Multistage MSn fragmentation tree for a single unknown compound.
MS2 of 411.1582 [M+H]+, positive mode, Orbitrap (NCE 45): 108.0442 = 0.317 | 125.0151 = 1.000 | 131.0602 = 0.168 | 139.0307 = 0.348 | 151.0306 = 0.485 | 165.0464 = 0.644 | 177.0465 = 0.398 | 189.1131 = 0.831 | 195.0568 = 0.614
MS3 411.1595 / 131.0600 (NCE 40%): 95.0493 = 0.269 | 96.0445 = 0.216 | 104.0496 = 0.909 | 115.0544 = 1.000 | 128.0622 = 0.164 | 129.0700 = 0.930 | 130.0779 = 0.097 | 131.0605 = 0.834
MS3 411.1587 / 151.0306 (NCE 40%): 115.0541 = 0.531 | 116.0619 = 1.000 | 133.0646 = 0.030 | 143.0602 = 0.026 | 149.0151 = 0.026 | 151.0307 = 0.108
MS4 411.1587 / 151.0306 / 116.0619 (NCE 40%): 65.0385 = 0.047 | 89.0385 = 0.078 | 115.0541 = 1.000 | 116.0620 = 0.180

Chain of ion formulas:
C22H24ClN4O2+, minus C13H16N4O2 gives C9H8Cl+, minus Cl gives C9H8+
Question: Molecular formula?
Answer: C22H23ClN4O2
Question: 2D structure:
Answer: Cc1nccn1-c1ncccc1CNC(=O)C1(c2ccccc2Cl)CCOCC1
